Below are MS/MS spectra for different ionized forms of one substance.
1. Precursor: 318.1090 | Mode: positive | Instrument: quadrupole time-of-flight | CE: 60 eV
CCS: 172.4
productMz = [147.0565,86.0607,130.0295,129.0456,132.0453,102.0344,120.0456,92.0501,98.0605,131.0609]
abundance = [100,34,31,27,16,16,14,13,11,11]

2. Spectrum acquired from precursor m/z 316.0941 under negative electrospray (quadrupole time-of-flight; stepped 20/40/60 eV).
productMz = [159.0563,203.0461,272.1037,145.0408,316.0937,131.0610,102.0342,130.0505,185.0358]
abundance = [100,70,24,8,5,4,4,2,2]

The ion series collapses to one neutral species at 317.1017 from 318.1090 as [M+H]+; 317.1014 from 316.0941 as [M-H]-.
1. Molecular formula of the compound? C15H15N3O5
2. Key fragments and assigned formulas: from the [M-H]- precursor, 272.1037 C14H14N3O3-; 159.0563 C9H7N2O-; 145.0408 C8H5N2O-; 131.0610 C8H7N2-
3. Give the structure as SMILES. O=C(O)C1COCCN1C(=O)Cn1cnc2ccccc2c1=O
4. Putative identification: 4-[2-(4-oxo-3,4-dihydroquinazolin-3-yl)acetyl]morpholine-3-carboxylic acid
